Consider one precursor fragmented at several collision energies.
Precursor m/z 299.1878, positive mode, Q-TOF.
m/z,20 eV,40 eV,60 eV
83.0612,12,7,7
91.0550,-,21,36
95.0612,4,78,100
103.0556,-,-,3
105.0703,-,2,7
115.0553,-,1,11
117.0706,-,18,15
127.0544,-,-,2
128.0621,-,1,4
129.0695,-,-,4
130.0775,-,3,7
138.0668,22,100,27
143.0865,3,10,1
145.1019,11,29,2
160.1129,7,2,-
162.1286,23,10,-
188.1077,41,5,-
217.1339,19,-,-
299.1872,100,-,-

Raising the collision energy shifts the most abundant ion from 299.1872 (C17H23N4O+) to 95.0612 (C5H7N2+).
Adduct	[M+H]+
Fragments	217.1339 C13H17N2O+; 188.1077 C12H14NO+; 162.1286 C11H16N+; 145.1019 C11H13+; 138.0668 C6H8N3O+; 117.0706 C9H9+; 115.0553 C9H7+; 95.0612 C5H7N2+
Formula	C17H22N4O
Smiles	Cn1nccc1CNC(=O)N1CCC(Cc2ccccc2)C1
